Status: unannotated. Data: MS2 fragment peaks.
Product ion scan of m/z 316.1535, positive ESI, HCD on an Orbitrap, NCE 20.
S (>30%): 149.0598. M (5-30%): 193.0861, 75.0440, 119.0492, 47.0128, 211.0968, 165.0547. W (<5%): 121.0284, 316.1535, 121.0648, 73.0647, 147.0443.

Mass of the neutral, [M+H]+ basis: 316.1535 - 1.0073 = 315.1462 Da
Entry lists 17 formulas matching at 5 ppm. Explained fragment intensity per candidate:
C12H22N5O3P +0.6 ppm, 95%
C11H18FN7O3 +2.2 ppm, 95%
C18H21NO4 -2.6 ppm, 100%
Best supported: C18H21NO4, mass error -2.6 ppm, RDBE 9.
Annotated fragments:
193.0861 C11H13O3+, loss of C7H9NO
165.0547 C9H9O3+, loss of C9H13NO
149.0598 C9H9O2+, loss of C9H13NO2
121.0284 C7H5O2+, loss of C11H17NO2
119.0492 C8H7O+, loss of C10H15NO3
75.0440 C3H7O2+, loss of C15H15NO2
Parts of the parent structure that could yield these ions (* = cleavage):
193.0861 *C(=O)c1ccccc1OCCOCC
165.0547 *OCCOc1ccccc1C(*)=O
121.0284 *Oc1ccccc1C(*)=O
119.0492 *CCOc1ccccc1*
Identity: 2-(2-ethoxyethoxy)-N-(2-methoxyphenyl)benzamide, C18H21NO4, structure CCOCCOc1ccccc1C(=O)Nc1ccccc1OC.
